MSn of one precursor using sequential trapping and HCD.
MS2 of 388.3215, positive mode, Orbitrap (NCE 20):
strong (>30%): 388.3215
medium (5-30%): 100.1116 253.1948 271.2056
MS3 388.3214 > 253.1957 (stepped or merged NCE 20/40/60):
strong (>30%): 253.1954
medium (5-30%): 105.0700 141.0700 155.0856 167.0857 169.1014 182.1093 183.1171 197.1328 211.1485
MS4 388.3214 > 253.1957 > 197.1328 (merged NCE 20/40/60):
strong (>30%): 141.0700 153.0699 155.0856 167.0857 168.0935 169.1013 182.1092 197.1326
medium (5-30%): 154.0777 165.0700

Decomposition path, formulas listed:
C25H42NO2+ -(C6H17NO2)-> C19H25+ -(C4H8)-> C15H17+
adduct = [M+H]+
formula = C25H41NO2
class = Lipids and lipid-like molecules > Steroids and steroid derivatives > Androstane steroids
smiles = CCN(CC)CCOC1CCC2(C)C(=CCC3C4CCC(=O)C4(C)CCC32)C1
